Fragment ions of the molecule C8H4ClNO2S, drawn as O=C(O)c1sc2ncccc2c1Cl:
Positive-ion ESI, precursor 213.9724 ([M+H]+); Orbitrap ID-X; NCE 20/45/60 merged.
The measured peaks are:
Dominant (>30%): m/z 135.014; 169.983; 213.973
Intermediate (5-30%): m/z 108.003; 126.010; 134.006
Minor (<5%): m/z 90.034; 91.041; 106.995; 142.972
